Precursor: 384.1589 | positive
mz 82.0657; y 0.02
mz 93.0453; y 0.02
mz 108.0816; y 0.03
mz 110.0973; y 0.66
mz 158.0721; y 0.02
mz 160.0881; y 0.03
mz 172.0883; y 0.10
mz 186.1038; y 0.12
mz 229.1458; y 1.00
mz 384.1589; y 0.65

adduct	[M+H]+
neutral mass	383.1513
formula	C20H22ClN5O
fragments	110.0973 C7H12N+
smiles	CC(C(=O)Nc1ccc(Cl)cc1)N1CCC(c2nnc3ccccn23)CC1
instrument	Bruker timsTOF Pro 2
collision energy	20/40/60 eV combined
ccs	196.1
